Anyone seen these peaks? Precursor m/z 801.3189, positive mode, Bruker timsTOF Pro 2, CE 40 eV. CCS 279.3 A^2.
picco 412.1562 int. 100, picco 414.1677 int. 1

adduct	[2M+Na]+
neutral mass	389.1652
formula	C22H20FN5O
